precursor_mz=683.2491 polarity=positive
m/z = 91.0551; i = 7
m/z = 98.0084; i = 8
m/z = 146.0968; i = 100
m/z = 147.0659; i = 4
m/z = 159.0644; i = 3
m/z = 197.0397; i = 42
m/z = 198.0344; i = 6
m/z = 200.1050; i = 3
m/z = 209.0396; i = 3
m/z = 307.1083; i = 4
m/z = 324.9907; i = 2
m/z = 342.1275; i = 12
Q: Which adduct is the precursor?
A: [2M+H]+
Q: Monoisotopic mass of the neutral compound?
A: 341.1198
Q: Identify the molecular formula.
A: C18H19N3O2S
Q: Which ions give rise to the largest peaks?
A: 146.0968 C10H12N+; 91.0551 C7H7+
Q: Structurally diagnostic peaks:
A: 91.0551 = benzyl/tropylium
Q: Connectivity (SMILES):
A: c1(CNC(=O)C2CC(=O)N(c3ccc4c(c3)CCC4)C2)nccs1
Q: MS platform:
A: Bruker timsTOF Pro 2
Q: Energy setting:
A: 60 eV
Q: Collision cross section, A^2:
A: 240.2
